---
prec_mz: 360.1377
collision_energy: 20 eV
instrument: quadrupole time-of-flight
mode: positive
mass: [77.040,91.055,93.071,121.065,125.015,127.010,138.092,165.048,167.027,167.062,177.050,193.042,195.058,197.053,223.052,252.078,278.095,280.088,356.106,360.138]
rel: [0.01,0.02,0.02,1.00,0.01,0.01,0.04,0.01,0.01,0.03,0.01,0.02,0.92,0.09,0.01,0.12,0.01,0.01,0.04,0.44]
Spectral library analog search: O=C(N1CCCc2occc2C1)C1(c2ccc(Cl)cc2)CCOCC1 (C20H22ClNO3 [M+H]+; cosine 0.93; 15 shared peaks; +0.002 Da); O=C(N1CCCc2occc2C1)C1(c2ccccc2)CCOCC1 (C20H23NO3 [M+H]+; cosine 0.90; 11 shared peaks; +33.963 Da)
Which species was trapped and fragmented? [M+K]+
Calc. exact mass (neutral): 321.1729
Q: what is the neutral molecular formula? C21H23NO2
Degree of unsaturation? 11
Suggested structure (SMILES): c1cccc(C2CC2C(=O)NCC2CCc3ccccc32)c1OC
Proper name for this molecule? rac-(1R,2R)-N-[(2,3-dihydro-1H-inden-1-yl)methyl]-2-(2-methoxyphenyl)cyclopropane-1-carboxamide
